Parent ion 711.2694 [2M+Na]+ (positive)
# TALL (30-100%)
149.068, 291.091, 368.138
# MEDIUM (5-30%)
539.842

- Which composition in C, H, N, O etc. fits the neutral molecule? C18H21ClN4O
- Precursor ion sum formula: C36H42Cl2N8NaO2+
- Please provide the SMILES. CN1CCCN(C(=O)c2cnn(C3CCC3)c2)c2cc(Cl)ccc21
- Name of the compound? 7-chloro-5-(1-cyclobutyl-1H-pyrazole-4-carbonyl)-1-methyl-2,3,4,5-tetrahydro-1H-1,5-benzodiazepine
- Which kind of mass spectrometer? Bruker timsTOF Pro 2
- Collision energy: 60 eV
- CCS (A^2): 266.1
